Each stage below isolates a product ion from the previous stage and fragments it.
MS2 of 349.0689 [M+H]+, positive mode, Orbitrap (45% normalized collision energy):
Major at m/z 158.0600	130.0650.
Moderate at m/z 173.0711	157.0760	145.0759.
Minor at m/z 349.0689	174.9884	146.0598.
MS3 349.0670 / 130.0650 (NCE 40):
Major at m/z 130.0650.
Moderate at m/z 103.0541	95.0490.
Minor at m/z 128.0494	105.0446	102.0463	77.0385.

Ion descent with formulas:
C16H17N2O3S2+, minus C7H9NO3S2 gives C9H8N+
- Proposed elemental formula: C16H16N2O3S2
- Give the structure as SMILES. CCc1ccc(S(=O)(=O)NCc2cccnc2-c2ccco2)s1
